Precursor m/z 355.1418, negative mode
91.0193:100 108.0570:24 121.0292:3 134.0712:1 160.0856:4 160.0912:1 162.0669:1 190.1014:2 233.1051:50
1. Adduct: [M-H]-
2. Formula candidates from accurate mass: C18H20N4O4 (+1.7 ppm), C17H31Cl2FS (-4.7 ppm), C13H26FN2O6P (-6.1 ppm); 71 CHNOPSFCl formulas within 10 ppm
3. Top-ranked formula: C18H20N4O4
4. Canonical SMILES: Cc1nccc(NC2COCCC2NC(=O)c2cccc3c2OCO3)n1
5. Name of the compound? N-[(3S,4S)-3-[(2-methylpyrimidin-4-yl)amino]oxan-4-yl]-1,3-dioxaindane-4-carboxamide
6. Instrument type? Bruker timsTOF Pro 2
7. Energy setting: 40 eV
8. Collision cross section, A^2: 187.7
